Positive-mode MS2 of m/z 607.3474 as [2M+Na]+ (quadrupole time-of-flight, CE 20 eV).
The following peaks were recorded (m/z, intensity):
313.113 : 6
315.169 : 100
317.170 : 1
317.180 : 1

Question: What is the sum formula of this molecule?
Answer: C16H24N2O3
Question: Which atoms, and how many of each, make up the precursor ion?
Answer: C32H48N4NaO6+
Question: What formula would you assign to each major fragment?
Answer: 315.169 C16H24N2NaO3+
